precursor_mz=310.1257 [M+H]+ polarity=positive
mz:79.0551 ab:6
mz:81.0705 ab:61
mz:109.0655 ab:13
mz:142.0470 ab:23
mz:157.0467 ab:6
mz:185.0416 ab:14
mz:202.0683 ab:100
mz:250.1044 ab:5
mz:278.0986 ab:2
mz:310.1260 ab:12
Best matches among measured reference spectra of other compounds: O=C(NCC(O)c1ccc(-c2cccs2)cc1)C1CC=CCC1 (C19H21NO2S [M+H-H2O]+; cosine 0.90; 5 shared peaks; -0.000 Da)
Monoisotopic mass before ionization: 309.1176
Formulas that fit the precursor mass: C9H17F2N7OS (+0.3 ppm), C16H17F2NO3 (+2.5 ppm), C13H24ClNO3S (+6.1 ppm), C12H24NO4PS (+6.7 ppm); 33 CHNOPSFCl formulas within 10 ppm
Determine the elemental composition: C16H17F2NO3
MS2 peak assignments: 250.1044 C14H14F2NO+, 202.0683 C9H10F2NO2+, 185.0416 C9H7F2O2+, 157.0467 C8H7F2O+, 142.0470 C7H6F2N+, 81.0705 C6H9+
Name: methyl 2-[(cyclohex-3-en-1-yl)formamido]-2-(2,5-difluorophenyl)acetate
Structure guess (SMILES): COC(=O)C(NC(=O)C1CC=CCC1)c1cc(F)ccc1F
Instrument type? Bruker timsTOF Pro 2
Which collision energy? 20 eV
CCS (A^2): 166.8
